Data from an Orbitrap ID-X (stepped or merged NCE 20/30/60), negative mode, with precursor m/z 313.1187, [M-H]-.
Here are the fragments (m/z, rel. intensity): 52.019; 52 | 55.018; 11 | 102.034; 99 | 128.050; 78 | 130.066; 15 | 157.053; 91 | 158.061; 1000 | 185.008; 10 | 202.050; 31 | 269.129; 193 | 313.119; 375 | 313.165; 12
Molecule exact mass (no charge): 314.1267. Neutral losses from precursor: CO2 (carbon dioxide) to 269.129. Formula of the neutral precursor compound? C17H18N2O4. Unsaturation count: 10. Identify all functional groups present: carboxylic acid, amide, benzene ring, pyridine, piperidine. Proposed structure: Cn1c(C(=O)N2CCCC(C(=O)O)C2)cc(=O)c2ccccc21.
